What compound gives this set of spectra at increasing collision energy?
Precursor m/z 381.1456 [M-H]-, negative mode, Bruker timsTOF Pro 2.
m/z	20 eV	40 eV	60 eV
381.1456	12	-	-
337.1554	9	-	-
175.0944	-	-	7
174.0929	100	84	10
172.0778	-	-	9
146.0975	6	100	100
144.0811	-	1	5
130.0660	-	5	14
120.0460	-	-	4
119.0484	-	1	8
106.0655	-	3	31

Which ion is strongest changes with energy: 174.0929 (C11H12NO-) at the low end, 146.0975 (C10H12N-) at the high end.
{"fragments": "174.0929 C11H12NO-; 146.0975 C10H12N-; 130.0660 C9H8N-; 106.0655 C7H8N-", "formula": "C21H22N2O5", "smiles": "c1cc(N2CCC(C(=O)NCc3ccc(OC)c(C(=O)O)c3)C2=O)ccc1C", "name": "2-methoxy-5-({[1-(4-methylphenyl)-2-oxopyrrolidin-3-yl]formamido}methyl)benzoic acid"}
